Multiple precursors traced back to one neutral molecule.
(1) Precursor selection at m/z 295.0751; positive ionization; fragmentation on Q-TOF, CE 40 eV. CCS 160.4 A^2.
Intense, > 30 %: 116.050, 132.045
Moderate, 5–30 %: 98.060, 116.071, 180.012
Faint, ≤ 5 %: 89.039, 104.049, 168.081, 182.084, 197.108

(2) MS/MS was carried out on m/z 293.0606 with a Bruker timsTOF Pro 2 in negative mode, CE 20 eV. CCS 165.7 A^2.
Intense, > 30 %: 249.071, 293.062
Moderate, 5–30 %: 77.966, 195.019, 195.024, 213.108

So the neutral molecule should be 294.0678 from 295.0751 as [M+H]+; 294.0679 from 293.0606 as [M-H]-.
State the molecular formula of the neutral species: C13H14N2O4S. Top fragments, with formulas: from the [M-H]- precursor, 249.071 C12H13N2O2S-; 195.024 C8H7N2O2S-; 77.966 NO2S-. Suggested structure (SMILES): O=C(O)C1CCN(S(=O)(=O)c2c[nH]c3ccccc23)C1.
